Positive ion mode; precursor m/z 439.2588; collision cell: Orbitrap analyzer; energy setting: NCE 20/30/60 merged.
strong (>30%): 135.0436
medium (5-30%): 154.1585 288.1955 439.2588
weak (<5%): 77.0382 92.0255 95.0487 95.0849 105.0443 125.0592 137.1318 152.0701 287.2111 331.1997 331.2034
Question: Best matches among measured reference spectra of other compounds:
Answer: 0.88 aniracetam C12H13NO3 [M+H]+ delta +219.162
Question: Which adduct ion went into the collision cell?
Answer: [M+H]+
Question: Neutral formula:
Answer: C26H34N2O4
Question: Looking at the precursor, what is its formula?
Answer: C26H35N2O4+
Question: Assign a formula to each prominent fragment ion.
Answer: 288.1955 C18H26NO2+; 154.1585 C10H20N+; 152.0701 C8H10NO2+; 135.0436 C8H7O2+; 95.0487 C6H7O+
Question: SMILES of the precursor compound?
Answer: COc1ccc(C(=O)NCC2(C)CC(NC(=O)c3ccc(OC)cc3)CC(C)(C)C2)cc1
